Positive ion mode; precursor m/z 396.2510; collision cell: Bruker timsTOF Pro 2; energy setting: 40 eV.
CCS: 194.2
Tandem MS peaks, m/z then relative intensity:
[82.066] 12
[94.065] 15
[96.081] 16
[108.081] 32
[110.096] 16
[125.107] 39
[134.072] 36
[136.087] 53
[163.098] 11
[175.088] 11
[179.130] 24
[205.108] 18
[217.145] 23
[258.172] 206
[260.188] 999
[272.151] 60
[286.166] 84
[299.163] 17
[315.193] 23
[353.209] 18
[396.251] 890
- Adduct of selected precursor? [M+H]+
- Anyone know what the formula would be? C21H29N7O
- Report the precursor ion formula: C21H30N7O+
- Neutral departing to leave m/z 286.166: C6H10N2
- Assigned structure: CN1CC2CN(c3cc4c(nn3)CCN(C(=O)NCC3(CC#N)CC3)C4)CC2C1
